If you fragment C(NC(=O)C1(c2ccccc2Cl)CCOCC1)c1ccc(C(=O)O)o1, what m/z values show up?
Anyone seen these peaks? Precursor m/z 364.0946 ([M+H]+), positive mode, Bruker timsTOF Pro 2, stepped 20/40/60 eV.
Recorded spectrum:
103.055, 0.04 "C8H7+" | 115.055, 0.06 "C9H7+" | 116.062, 0.06 "C9H8+" | 125.017, 0.64 "C7H6Cl+" | 128.063, 0.02 "C10H8+" | 129.070, 0.05 "C10H9+" | 130.078, 0.07 "C10H10+" | 137.017, 0.02 "C8H6Cl+" |
138.994, 0.03 | 139.032, 0.16 "C8H8Cl+" | 141.071, 0.07 "C11H9+" | 142.078, 0.14 "C11H10+" | 151.032, 0.22 "C9H8Cl+" | 165.048, 0.12 "C10H10Cl+" | 177.048, 0.11 "C11H10Cl+" | 195.058, 1.00 "C11H12ClO+" |
364.095, 0.08 "C18H19ClNO5+"
CCS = 174.5
